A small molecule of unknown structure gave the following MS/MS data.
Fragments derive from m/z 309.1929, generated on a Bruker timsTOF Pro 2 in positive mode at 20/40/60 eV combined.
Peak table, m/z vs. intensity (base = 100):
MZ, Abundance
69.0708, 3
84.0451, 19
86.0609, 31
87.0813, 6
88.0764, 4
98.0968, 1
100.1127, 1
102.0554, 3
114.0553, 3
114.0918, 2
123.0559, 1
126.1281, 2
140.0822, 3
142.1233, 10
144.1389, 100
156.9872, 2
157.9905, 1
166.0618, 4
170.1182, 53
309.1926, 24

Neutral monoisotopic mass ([M+H]+): 309.1929 - 1.0073 = 308.1856 Da
The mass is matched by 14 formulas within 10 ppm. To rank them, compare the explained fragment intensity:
C15H24N4O3 +2.5 ppm, 99%
C12H25FN4O4 -1.2 ppm, 98%
C13H29N2O4P -2.8 ppm, 98%
Tie-break: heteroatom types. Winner C15H24N4O3 (+2.5 ppm, RDBE 6); runner-up C12H25FN4O4 needs more element kinds.
Assigned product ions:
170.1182 C9H16NO2+, loss of C6H9N3O
166.0618 C7H8N3O2+, loss of C8H17NO
144.1389 C8H18NO+, loss of C7H7N3O2
142.1233 C8H16NO+, loss of C7H9N3O2
87.0813 C5H11O+, loss of C10H14N4O2
86.0609 C4H8NO+, loss of C11H17N3O2
84.0451 C4H6NO+, loss of C11H19N3O2
Give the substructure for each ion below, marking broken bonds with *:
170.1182 *C(=O)N1CCCOC(C(C)C)C1
166.0618 *C(=O)NCc1noc(C2CC2)n1
144.1389 *N1CCCOC(C(C)C)C1
142.1233 *N1CCCOC(C(C)C)C1
Taken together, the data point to N-[(5-cyclopropyl-1,2,4-oxadiazol-3-yl)methyl]-2-(propan-2-yl)-1,4-oxazepane-4-carboxamide (C15H24N4O3; CC(C)C1CN(C(=O)NCc2noc(C3CC3)n2)CCCO1).
